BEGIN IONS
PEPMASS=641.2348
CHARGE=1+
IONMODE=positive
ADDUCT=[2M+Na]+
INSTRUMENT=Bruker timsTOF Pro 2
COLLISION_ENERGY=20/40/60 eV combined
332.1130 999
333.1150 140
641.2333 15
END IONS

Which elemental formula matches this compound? C16H15N5O2
